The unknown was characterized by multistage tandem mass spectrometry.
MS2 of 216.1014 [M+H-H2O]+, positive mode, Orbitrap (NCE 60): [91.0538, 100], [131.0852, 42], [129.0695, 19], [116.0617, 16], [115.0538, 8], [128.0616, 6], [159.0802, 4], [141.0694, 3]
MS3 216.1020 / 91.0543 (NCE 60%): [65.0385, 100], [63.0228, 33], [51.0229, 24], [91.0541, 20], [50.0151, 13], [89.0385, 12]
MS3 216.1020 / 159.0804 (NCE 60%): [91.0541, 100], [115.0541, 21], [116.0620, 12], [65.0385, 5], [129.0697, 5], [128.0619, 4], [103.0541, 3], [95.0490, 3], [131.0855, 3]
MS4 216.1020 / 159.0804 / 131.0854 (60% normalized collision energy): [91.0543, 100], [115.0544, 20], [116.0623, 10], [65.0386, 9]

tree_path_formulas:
C13H14NO2+, minus C6H7NO2 gives C7H7+
C13H14NO2+, minus C2H3NO gives C11H11O+, minus CO gives C10H11+
1. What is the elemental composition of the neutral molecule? C13H15NO3
2. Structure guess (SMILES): CN1CCC(Cc2ccccc2)(C(=O)O)C1=O
